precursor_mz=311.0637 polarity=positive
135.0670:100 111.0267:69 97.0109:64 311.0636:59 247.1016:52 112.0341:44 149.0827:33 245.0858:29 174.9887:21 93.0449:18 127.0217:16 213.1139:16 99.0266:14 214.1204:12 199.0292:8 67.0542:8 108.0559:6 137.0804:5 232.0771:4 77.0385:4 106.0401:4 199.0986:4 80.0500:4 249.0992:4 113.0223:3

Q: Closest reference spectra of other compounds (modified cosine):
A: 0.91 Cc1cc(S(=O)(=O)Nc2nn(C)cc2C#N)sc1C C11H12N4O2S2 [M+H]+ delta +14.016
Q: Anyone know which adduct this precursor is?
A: [M+H]+
Q: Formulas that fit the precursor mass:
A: C14H9F3N2O3 (-0.3 ppm), C12H14N4O2S2 (+2.0 ppm), C9H18ClF2O5P (+5.1 ppm), C11H18O6S2 (+6.3 ppm), C16H16ClFOS (-9.7 ppm); 82 CHNOPSFCl formulas within 10 ppm
Q: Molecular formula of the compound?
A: C12H14N4O2S2
Q: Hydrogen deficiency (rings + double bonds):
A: 8
Q: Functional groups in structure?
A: nitrile, sulfonamide, thiophene, pyrazole
Q: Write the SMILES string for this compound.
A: Cc1cc(S(=O)(=O)Nc2nn(C)c(C)c2C#N)sc1C
Q: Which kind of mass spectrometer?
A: Bruker timsTOF Pro 2
Q: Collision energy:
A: 20/40/60 eV combined
Q: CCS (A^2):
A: 173.7
